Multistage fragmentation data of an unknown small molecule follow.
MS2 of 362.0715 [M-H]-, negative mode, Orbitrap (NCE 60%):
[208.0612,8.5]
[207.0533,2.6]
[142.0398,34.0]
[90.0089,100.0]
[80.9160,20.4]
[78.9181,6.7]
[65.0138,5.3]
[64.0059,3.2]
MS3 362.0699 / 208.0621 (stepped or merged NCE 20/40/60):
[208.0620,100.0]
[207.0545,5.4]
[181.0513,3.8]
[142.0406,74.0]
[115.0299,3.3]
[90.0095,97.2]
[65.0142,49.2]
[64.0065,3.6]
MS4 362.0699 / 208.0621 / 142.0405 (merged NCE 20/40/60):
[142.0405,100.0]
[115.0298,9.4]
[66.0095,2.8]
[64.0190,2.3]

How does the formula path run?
C18H12N5O2S-, minus C7H6O2S gives C11H6N5-
Question: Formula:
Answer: C18H13N5O2S
Question: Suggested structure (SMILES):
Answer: Cc1ccccc1S(=O)(=O)Nc1nc2nc3ccccc3n2cc1C#N
